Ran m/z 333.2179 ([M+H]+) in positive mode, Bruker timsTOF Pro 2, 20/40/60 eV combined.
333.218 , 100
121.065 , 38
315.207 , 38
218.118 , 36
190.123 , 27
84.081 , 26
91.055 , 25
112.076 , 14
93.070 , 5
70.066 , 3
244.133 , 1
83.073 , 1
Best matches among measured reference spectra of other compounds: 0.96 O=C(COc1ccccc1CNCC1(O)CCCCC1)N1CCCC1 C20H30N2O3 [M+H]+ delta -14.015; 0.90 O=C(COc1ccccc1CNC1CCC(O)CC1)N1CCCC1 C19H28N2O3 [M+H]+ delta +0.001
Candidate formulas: C19H28N2O3 (+1.9 ppm), C17H30F2N2S (+2.5 ppm), C9H26F2N8O3 (+3.1 ppm), C17H27F3N2O (+9.3 ppm), C16H29F5O (-9.7 ppm); 19 CHNOPSFCl formulas within 10 ppm
Molecular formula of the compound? C19H28N2O3
Functional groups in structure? amide; alcohol; secondary amine; benzene ring; pyrrolidine
Putative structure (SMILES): O=C(COc1ccccc1CNCC1(O)CCCC1)N1CCCC1
Name: 2-[2-({[(1-hydroxycyclopentyl)methyl]amino}methyl)phenoxy]-1-(pyrrolidin-1-yl)ethan-1-one
